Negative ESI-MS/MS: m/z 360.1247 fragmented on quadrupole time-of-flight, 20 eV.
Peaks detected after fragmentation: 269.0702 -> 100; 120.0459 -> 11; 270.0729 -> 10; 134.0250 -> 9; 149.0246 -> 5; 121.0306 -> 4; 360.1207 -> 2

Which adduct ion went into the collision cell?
[M-H]-
Molecular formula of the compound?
C22H19NO4
Annotated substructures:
amide; benzene ring
Structure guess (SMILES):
O=C(Nc1ccc(OCc2ccccc2)cc1)C1COc2ccccc2O1
